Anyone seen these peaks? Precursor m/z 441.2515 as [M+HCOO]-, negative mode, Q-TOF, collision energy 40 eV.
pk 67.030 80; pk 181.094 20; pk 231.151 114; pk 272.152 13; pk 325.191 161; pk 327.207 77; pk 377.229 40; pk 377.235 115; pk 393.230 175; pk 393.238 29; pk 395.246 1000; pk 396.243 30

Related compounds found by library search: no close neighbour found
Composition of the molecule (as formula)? C23H32N4O2
Detected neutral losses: CH2O2 (formic acid from the adduct) to 395.246
Functional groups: amide; alcohol; tertiary amine; benzene ring; piperidine; pyrazole
Elucidated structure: CC1(C(=O)NC2CC(Cn3cccn3)CC2O)CCN(Cc2ccccc2)CC1
